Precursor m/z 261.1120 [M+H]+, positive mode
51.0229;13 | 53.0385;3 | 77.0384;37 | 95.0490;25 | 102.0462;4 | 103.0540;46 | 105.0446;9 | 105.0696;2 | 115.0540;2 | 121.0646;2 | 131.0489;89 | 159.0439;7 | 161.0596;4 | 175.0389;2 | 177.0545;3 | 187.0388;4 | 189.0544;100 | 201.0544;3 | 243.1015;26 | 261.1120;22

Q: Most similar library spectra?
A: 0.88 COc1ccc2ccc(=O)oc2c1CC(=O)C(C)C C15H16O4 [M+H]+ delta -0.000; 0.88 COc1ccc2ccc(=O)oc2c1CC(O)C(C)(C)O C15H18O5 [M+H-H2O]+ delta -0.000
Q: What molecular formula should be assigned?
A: C15H16O4
Q: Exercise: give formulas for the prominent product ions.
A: 189.0544 C11H9O3+; 131.0489 C9H7O+; 103.0540 C8H7+
Q: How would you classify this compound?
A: Phenylpropanoids and polyketides > Coumarins and derivatives
Q: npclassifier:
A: Shikimates and Phenylpropanoids > Coumarins > Simple coumarins
Q: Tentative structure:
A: COc1ccc2ccc(=O)oc2c1CC1OC1(C)C
Q: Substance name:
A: Meranzin
Q: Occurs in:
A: Murraya gleniei, Murraya paniculata, among others
Q: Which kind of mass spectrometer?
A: Orbitrap ID-X, MSn scans merged into one pseudo-MS2
Q: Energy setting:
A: stepped or merged NCE 15/20/40/60
